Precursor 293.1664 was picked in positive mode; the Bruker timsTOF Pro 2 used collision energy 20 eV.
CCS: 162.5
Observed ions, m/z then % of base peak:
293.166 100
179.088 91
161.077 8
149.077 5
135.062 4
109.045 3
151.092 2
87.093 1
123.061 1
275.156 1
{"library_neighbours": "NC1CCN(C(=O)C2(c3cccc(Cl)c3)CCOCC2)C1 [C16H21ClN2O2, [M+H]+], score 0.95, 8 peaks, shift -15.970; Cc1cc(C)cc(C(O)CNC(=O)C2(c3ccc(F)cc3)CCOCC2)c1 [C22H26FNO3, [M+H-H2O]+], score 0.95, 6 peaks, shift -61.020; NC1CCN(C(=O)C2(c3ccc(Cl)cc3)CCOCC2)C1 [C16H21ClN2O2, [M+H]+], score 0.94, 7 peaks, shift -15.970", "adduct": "[M+H]+", "formula": "C16H21FN2O2", "fragments": "179.088 C11H12FO+; 161.077 C11H10F+; 149.077 C10H10F+; 135.062 C9H8F+", "groups": "amide; primary amine; benzene ring; pyrrolidine; aryl fluoride", "smiles": "Fc1cccc(C2(C(=O)N3CCC(N)C3)CCOCC2)c1"}
